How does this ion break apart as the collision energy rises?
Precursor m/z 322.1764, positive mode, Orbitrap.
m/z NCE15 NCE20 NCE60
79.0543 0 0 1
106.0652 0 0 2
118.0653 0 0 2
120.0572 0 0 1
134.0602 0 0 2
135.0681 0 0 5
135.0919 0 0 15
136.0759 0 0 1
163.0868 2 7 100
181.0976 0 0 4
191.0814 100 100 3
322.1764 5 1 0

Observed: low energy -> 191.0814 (C10H11N2O2+) base peak; high energy -> 163.0868 (C9H11N2O+) base peak.
{"adduct": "[M+H]+", "formula": "C16H23N3O4", "smiles": "CCC(C)C(NC(=O)Cn1nc2c(cc1=O)CCCC2)C(=O)O"}
